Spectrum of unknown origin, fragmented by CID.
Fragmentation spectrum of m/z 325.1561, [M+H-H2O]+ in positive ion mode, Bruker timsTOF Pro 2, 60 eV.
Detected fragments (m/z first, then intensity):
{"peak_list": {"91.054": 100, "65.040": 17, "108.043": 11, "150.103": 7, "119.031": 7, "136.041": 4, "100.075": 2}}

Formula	C19H22N2O4
Smiles	Cc1ncc(C(=O)O)cc1C(=O)N(Cc1ccccc1)CC(C)(C)O
